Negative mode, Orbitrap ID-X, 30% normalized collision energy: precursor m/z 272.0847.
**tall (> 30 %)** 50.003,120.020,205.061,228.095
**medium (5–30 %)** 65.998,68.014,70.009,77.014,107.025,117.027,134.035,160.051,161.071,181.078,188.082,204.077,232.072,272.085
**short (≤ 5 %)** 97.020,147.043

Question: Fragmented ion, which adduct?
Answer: [M-H]-
Question: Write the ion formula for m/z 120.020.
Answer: C5H2N3O-
Question: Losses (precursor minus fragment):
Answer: CO2 (carbon dioxide) to 228.095
Question: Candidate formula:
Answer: C11H13F2N3O3
Question: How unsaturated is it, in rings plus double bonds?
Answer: 6
Question: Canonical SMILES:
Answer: FC(F)n1cc(C(=O)N2CCCC(C(=O)O)C2)cn1
